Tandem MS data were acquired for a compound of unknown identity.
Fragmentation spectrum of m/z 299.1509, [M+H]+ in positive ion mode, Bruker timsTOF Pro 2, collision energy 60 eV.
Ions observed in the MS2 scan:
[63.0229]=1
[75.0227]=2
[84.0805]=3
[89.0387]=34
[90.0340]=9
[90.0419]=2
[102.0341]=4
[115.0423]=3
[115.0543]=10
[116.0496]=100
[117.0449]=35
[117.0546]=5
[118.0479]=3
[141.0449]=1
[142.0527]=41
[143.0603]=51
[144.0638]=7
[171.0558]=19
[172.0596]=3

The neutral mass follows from [M+H]+ as 299.1509 - 1.0073 = 298.1436 Da.
Only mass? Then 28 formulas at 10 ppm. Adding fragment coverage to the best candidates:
C9H18N10S -0.1 ppm, 88%
C16H18N4O2 +2.2 ppm, 97%
C9H15FN10O +7.3 ppm, 97%
Rather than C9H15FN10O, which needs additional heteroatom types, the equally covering C16H18N4O2 is selected (+2.2 ppm, RDBE 10).
What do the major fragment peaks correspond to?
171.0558 C10H7N2O+, loss of C6H12N2O
143.0603 C9H7N2+, loss of C7H12N2O2
142.0527 C9H6N2+, loss of C7H13N2O2
116.0496 C8H6N+, loss of C8H13N3O2
102.0341 C7H4N+, loss of C9H15N3O2
90.0340 C6H4N+, loss of C10H15N3O2
89.0387 C7H5+, loss of C9H14N4O2
84.0805 C5H10N+, loss of C11H9N3O2
Answer: C16H18N4O2, c1cc(-n2cccn2)ccc1C(=O)NC1CCCCNC1=O
